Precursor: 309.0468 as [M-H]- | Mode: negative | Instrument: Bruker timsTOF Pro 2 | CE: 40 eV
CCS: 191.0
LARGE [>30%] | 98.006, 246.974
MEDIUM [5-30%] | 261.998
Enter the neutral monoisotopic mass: 310.0543
Predicted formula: C14H15ClN2O2S
Peak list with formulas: 261.998 C12H7ClN2OS-, 246.974 C11H4ClN2OS-, 98.006 C4H4NS-
Deduced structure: COCC(NC(=O)c1csnc1C)c1ccc(Cl)cc1
